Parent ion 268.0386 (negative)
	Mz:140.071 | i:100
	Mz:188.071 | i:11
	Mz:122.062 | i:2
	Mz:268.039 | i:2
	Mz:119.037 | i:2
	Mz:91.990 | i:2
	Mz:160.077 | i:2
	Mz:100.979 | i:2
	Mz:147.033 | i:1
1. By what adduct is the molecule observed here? [M-H]-
2. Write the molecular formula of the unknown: C12H12ClNO4
3. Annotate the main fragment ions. 188.071 C11H10NO2-, 140.071 C7H10NO2-
4. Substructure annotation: carboxylic acid, amide, pyrrolidine, furan, aryl chloride
5. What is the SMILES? O=C(O)C1CC2CCC1N2C(=O)c1ccc(Cl)o1
6. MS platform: Bruker timsTOF Pro 2
7. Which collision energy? 40 eV
8. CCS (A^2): 171.3
